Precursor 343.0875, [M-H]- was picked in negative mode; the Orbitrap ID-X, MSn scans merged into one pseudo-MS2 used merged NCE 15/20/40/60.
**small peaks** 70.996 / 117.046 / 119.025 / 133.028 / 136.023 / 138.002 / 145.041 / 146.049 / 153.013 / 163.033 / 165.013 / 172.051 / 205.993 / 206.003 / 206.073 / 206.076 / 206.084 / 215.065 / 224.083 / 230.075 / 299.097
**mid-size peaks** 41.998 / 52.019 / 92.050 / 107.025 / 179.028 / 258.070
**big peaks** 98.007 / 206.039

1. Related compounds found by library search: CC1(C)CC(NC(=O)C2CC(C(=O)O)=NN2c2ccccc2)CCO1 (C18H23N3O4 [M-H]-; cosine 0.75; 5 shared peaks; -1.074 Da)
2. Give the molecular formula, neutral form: C16H16N4O3S
3. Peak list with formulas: 258.070 C13H12N3OS-, 206.039 C9H8N3OS-, 179.028 C8H7N2OS-, 107.025 C5H3N2O-, 98.007 C4H4NS-, 92.050 C6H6N-, 52.019 C3H2N-, 41.998 CNO-
4. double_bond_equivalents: 11
5. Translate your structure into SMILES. Cc1csc(CNC(=O)C2CC(C(=O)O)=NN2c2ccccc2)n1
